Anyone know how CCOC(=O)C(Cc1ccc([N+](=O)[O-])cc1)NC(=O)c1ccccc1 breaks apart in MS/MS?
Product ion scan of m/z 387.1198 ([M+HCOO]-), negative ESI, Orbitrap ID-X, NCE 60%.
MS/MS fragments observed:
41.9981 ; intensité 4 / 44.9978 ; intensité 13 / 45.9931 ; intensité 7 / 136.0400 ; intensité 100
